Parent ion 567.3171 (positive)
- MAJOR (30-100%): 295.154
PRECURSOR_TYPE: [2M+Na]+
What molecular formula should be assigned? C15H20N4O
Instrument: Bruker timsTOF Pro 2
CE: stepped 20/40/60 eV
Collision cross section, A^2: 241.5
